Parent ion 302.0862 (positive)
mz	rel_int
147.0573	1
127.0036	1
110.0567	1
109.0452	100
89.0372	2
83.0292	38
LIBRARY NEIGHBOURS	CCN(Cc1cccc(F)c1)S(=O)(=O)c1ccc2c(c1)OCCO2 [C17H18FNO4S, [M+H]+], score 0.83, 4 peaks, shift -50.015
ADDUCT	[M+H]+
FORMULA	C13H16FNO4S
FRAGMENTS	109.0452 C7H6F+
DIAGNOSTIC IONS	109.0452 = fluorobenzyl
GROUPS	carboxylic acid; sulfonamide; benzene ring; aryl fluoride
SMILES	Cc1ccc(F)cc1S(=O)(=O)N(CC(=O)O)CC1CC1
INSTRUMENT	Bruker timsTOF Pro 2
COLLISION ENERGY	60 eV
CCS	163.1
